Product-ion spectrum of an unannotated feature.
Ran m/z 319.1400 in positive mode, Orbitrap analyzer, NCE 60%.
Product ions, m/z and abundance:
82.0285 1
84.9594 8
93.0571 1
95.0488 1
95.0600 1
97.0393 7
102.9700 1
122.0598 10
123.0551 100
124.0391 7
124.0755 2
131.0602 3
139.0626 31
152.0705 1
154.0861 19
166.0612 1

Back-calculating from [M+H]+, 319.1400 - 1.0073 yields a neutral mass of 318.1327 Da.
How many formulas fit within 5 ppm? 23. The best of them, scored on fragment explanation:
C15H18N4O4 -0.3 ppm, 95%
C13H20F2N4OS +0.4 ppm, 65%
C10H19ClN8O2 +2.4 ppm, 94%
C9H19N8O3P +3.0 ppm, 95%
C12H19FN4O5 -3.8 ppm, 94%
Candidate C15H18N4O4 preferred (-0.3 ppm, RDBE 9); candidates such as C9H19N8O3P achieve the same coverage only with more heteroatom kinds.
Fragment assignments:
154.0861 C8H12NO2+, loss of C7H7N3O2
139.0626 C7H9NO2+, loss of C8H10N3O2
123.0551 C6H7N2O+, loss of C9H12N2O3
122.0598 C7H8NO+, loss of C8H11N3O3
97.0393 C4H5N2O+, loss of C11H14N2O3
Product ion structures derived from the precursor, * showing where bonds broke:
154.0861 *Nc1ccc(OC)cc1OC
123.0551 *CCn1ncccc1=O
97.0393 *n1ncccc1=O
Output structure COc1ccc(NC(=O)NCCn2ncccc2=O)c(OC)c1, formula C15H18N4O4.
